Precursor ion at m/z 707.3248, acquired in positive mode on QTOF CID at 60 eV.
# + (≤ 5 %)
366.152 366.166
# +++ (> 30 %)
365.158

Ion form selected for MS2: [2M+Na]+
Molecular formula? C18H22N4O3
Fragment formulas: 365.158 C18H22N4NaO3+
